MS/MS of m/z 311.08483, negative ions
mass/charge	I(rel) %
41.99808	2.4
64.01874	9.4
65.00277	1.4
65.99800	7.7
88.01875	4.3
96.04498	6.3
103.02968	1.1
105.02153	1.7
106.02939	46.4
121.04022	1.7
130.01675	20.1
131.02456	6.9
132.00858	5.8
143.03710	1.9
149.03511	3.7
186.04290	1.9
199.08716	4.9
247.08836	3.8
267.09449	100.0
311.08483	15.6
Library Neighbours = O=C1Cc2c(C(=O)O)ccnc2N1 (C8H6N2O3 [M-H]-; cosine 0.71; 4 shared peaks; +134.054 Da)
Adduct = [M-H]-
Candidate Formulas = C14H14F2N2O4 (-0.2 ppm), C6H16ClF3N6O3 (-1.1 ppm), C9H20N4O4S2 (-1.6 ppm), C10H18F5O3P (+2.4 ppm); 30 CHNOPSFCl formulas within 5 ppm
Formula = C14H14F2N2O4
Fragments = 267.09449 C13H13F2N2O2-, 132.00858 C7H2NO2-, 131.02456 C7H3N2O-, 130.01675 C7H2N2O-, 106.02939 C6H4NO-
Diagnostic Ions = 41.99808 = cyanate
Groups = carboxylic acid, amide, furan
Smiles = C=CCC(C)(NC(=O)c1cc2occ(C(=O)O)c2[nH]1)C(F)F
Instrument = Orbitrap ID-X
Collision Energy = stepped or merged NCE 20/30/60
